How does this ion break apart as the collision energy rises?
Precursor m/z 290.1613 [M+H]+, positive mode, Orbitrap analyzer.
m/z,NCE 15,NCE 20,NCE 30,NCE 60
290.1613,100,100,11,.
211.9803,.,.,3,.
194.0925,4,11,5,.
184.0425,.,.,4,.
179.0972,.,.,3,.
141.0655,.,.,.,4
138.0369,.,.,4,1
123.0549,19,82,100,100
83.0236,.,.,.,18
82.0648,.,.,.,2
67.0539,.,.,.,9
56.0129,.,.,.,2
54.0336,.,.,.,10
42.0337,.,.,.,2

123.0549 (C6H7N2O+) becomes the base peak at high energy, while 290.1613 (C14H20N5O2+) holds that role at low energy.
FRAGMENTS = 194.0925 C9H12N3O2+; 123.0549 C6H7N2O+; 83.0236 C3H3N2O+; 54.0336 C3H4N+
FORMULA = C14H19N5O2
SMILES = Cc1cc(C(=O)N2CCC(c3nc(C)no3)CC2)n(C)n1
NAME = 1-(1,3-dimethyl-1H-pyrazole-5-carbonyl)-4-(3-methyl-1,2,4-oxadiazol-5-yl)piperidine
